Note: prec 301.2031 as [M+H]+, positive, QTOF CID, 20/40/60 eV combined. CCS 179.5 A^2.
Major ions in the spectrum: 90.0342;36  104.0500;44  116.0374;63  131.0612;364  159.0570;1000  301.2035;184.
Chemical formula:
C17H24N4O
Structure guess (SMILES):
CCC(C)N1CCN(C(=O)c2ccc3c(c2)ncn3C)CC1
